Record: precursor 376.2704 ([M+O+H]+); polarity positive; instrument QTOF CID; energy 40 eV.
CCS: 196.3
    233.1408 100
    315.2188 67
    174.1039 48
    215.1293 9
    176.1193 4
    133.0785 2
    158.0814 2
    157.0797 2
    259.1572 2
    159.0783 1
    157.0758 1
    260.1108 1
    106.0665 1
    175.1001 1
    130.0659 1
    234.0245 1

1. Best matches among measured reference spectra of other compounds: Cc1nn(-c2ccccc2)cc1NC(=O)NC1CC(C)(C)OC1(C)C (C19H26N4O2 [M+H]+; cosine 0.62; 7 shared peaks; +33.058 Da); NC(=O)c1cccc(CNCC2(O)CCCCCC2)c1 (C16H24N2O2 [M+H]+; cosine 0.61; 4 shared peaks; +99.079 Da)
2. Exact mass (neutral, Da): 359.2685
3. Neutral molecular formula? C20H33N5O
4. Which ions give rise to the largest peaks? 315.2188 C18H27N4O+, 233.1408 C12H17N4O+, 215.1293 C12H15N4+, 176.1193 C10H14N3+, 174.1039 C10H12N3+
5. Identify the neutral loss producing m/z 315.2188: C2H7NO
6. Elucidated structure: Cc1nc(C(=O)N(C)C2CC(C)(C)C2)nc(N2CCC(N(C)C)C2)c1C
